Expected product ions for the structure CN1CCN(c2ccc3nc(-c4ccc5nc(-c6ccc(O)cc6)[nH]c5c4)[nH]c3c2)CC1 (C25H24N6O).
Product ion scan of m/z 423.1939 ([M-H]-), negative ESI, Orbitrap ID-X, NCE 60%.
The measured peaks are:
**>30%** 339.111 [C20H13N5O-], 352.119 [C21H14N5O-], 364.119 [C22H14N5O-]
**5-30%** 324.101 [C20H12N4O-], 338.115 [C21H14N4O-], 366.134 [C22H16N5O-], 423.193 [C25H23N6O-]
**<5%** 234.067, 350.103 [C21H12N5O-]
